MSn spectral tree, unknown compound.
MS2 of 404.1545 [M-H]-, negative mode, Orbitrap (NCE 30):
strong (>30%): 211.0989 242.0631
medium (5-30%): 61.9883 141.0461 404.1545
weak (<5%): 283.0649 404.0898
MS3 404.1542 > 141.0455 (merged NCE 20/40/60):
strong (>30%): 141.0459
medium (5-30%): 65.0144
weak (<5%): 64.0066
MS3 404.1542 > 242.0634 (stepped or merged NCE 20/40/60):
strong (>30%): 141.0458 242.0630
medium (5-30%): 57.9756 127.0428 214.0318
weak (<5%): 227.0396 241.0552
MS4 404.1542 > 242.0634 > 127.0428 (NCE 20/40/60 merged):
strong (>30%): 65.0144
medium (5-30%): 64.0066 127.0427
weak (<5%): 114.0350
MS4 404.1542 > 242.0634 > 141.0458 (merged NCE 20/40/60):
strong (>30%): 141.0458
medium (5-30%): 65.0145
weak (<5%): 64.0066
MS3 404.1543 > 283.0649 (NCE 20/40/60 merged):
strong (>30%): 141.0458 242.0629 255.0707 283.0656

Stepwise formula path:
C22H22N5OS- -(C8H11N)-> C14H11N4OS-
Q: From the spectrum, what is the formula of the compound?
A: C22H23N5OS
Q: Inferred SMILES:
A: CCn1c(SCC(=O)NCCc2ccccc2)nnc1-c1c[nH]c2ccccc12
